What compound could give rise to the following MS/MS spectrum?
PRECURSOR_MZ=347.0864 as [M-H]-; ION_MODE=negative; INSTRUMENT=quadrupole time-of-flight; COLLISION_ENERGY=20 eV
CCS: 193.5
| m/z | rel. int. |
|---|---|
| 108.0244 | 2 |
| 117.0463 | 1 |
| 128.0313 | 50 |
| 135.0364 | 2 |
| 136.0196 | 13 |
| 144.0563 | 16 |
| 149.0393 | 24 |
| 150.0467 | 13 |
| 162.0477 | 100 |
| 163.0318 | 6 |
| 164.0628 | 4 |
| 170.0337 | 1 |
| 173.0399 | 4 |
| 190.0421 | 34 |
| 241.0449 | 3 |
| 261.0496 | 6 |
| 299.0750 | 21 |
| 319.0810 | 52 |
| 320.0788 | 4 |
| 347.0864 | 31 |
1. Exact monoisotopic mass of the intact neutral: 348.0946
2. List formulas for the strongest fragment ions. 163.0318 C8H4FN2O-; 128.0313 C6H4F2N-
3. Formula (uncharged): C15H11F3N6O
4. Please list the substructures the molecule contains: amide, aniline nitrogen, benzene ring, aryl fluoride
5. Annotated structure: O=C(CNc1cc(-n2cnnn2)ccc1F)Nc1cc(F)ccc1F
6. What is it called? N-(2,5-difluorophenyl)-2-{[2-fluoro-5-(1H-1,2,3,4-tetrazol-1-yl)phenyl]amino}acetamide
